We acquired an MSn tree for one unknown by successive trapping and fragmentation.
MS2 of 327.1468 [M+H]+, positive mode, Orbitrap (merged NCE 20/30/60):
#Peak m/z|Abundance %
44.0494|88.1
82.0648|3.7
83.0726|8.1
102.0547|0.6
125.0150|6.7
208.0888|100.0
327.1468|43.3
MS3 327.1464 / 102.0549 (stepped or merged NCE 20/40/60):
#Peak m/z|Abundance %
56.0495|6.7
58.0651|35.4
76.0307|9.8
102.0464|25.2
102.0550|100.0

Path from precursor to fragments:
C16H24ClN2O3+, minus C12H16ClNO gives C4H8NO2+
FORMULA: C16H23ClN2O3
SMILES: COC(=O)NCCOC(c1cccc(Cl)c1)C1CCCNC1
